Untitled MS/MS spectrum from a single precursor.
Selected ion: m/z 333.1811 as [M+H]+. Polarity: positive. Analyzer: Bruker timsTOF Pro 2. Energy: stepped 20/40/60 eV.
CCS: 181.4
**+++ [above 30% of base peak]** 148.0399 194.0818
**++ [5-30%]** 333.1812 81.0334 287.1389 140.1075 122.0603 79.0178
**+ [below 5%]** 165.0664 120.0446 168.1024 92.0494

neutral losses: C2H6O (ethanol) to 287.1389
formula: C18H24N2O4
groups: ester, amide, furan
smiles: C(=O)(NC(C)CCc1ccco1)c1c(C)[nH]c(C(=O)OCC)c1C
name: ethyl 4-{[4-(furan-2-yl)butan-2-yl]carbamoyl}-3,5-dimethyl-1H-pyrrole-2-carboxylate
